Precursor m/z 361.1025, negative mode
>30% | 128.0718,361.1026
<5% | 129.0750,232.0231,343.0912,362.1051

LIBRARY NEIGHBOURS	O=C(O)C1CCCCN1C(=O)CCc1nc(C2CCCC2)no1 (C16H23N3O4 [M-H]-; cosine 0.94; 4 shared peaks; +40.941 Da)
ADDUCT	[M-H]-
CANDIDATE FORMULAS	C18H19FN2O3S (-0.7 ppm), C14H23F4O2PS (+1.5 ppm), C17H18N2O7 (-4.5 ppm), C13H16F6N2O3 (+9.0 ppm); 118 CHNOPSFCl formulas within 10 ppm
FORMULA	C18H19FN2O3S
FRAGMENTS	128.0718 C6H10NO2-
GROUPS	carboxylic acid, amide, benzene ring, piperidine, thiazole, aryl fluoride
NAME	1-(2-{2-[(4-fluorophenyl)methyl]-1,3-thiazol-4-yl}acetyl)piperidine-2-carboxylic acid
SMILES	O=C(O)C1CCCCN1C(=O)Cc1csc(Cc2ccc(F)cc2)n1
INSTRUMENT	Bruker timsTOF Pro 2
COLLISION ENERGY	20 eV
CCS	194.5
